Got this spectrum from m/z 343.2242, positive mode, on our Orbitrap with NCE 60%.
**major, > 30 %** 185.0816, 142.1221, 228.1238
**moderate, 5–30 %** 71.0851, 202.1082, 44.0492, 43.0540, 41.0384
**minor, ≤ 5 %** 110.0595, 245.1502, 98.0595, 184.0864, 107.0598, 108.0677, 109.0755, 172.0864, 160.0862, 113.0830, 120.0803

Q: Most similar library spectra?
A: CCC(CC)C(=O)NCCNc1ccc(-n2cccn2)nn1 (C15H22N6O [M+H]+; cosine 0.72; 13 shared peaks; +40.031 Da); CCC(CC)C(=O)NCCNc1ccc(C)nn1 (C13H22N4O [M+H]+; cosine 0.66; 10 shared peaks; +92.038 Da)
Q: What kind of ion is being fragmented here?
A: [M+H]+
Q: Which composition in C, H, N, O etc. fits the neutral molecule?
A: C18H26N6O
Q: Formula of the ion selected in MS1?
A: C18H27N6O+
Q: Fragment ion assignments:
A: 228.1238 C12H14N5+; 185.0816 C10H9N4+; 142.1221 C8H16NO+
Q: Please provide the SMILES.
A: c1(Nc2ccc(NCCNC(=O)C(CC)CC)nn2)cccc(C)n1
